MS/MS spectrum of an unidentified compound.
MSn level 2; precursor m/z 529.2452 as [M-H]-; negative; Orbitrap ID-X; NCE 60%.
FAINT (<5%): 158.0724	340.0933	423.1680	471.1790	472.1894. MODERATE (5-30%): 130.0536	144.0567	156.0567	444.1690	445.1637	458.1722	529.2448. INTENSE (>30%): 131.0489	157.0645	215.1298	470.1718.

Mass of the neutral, [M-H]- basis: 529.2452 + 1.0073 = 530.2525 Da
For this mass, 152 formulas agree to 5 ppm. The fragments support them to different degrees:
C19H38F3N8O2PS -0.6 ppm, 96%
C26H30F4N8 -0.9 ppm, 92%
C22H41ClF6N2OS -1.4 ppm, 96%
C31H30N8O -3.4 ppm, 100%
Result: C31H30N8O explains the most MS/MS signal at -3.4 ppm, RDBE 21.
Peak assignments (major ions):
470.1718 C28H20N7O-, loss of C3H9N
458.1722 C27H20N7O-, loss of C4H9N
445.1637 C26H19N7O-, loss of C5H10N
444.1690 C27H20N6O-, loss of C4H9N2
130.0536 C8H6N2-, loss of C23H23N6O
Annotation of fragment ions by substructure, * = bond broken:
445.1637 *N(*)c1ccc(Nc2ncc3c(=O)n(-c4c(C)cccc4C)c4nc5ccccc5n4c3n2)cc1
Thus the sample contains Lck Inhibitor (C31H30N8O), drawn as Cc1cccc(C)c1-n1c(=O)c2cnc(Nc3ccc(N4CCN(C)CC4)cc3)nc2n2c3ccccc3nc12.
Molecule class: Piperazines
